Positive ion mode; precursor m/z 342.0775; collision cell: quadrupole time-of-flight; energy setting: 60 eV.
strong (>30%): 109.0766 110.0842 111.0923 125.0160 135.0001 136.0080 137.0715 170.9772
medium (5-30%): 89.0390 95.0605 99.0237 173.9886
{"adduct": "[M+H]+", "formula": "C15H17Cl2N3O2", "smiles": "n1c(C)c(C(=O)NC(CO)c2c(Cl)cccc2Cl)c(C)n1C"}
